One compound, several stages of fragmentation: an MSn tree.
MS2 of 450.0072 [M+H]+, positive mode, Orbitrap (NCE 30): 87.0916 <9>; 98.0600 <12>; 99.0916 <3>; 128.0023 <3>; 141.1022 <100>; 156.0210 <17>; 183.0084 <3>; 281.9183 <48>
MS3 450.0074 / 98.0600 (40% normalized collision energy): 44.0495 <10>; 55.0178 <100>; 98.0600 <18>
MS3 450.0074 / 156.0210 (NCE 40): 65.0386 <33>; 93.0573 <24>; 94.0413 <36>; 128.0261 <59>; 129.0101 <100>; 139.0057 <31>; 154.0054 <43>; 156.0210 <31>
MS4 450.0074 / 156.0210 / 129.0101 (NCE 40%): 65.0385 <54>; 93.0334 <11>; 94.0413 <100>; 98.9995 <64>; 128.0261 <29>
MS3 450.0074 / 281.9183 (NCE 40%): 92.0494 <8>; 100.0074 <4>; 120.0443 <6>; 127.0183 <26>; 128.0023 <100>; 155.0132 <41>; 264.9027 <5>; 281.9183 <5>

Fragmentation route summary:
C15H18ClIN3O3+, minus C10H10ClIN2O2 gives C5H8NO+
C15H18ClIN3O3+, minus C8H11IN2O2 gives C7H7ClNO+, minus CHN gives C6H6ClO+
C15H18ClIN3O3+, minus C8H12N2O2 gives C7H6ClINO+
1. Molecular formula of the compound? C15H17ClIN3O3
2. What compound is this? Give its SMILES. c1(NCC(=O)N2CCN(C(=O)C=C)CC2)cc(I)c(Cl)cc1O
3. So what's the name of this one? K-Ras(G12C) inhibitor 12
